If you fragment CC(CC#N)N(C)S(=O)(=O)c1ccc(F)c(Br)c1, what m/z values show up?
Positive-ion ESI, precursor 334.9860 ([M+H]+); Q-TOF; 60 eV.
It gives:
strong (>30%): 94.0212 172.9400
medium (5-30%): 74.0150 93.0127 152.9323 200.9486 202.9412
CCS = 158.2
